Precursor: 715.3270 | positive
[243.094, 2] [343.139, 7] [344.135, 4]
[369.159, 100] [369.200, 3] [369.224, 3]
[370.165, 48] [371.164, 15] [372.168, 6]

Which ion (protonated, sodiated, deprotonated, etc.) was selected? [2M+Na]+. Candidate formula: C19H23FN2O3. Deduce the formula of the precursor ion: C38H46F2N4NaO6+. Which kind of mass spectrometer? Bruker timsTOF Pro 2. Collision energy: stepped 20/40/60 eV. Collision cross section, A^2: 252.1.
